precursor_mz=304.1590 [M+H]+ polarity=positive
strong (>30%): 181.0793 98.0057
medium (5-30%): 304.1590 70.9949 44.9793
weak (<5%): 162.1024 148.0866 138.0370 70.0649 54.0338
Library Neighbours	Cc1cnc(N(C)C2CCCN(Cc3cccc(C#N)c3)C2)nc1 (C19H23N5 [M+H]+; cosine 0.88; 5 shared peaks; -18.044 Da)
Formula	C15H21N5S
Fragments	181.0793 C9H13N2S+, 98.0057 C4H4NS+
Smiles	Cc1cnc(N(C)C2CCCN(Cc3cncs3)C2)nc1
Instrument	Orbitrap ID-X, MSn scans merged into one pseudo-MS2
Collision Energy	stepped or merged NCE 20/30/40/60
